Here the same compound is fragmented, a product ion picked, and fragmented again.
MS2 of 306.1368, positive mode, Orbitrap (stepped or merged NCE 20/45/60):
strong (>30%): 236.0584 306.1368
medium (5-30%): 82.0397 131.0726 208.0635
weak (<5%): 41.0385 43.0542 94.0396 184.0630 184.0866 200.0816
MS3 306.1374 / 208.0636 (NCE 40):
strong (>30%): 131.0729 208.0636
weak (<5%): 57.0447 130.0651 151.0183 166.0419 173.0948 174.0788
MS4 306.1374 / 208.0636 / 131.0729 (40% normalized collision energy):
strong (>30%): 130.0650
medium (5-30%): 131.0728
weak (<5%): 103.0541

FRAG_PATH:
C16H21ClN3O+, minus C6H10O gives C10H11ClN3+
ADDUCT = [M+H]+
FORMULA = C16H20ClN3O
SMILES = Cc1c(Cl)cccc1-n1ccnc(NCCC(C)C)c1=O
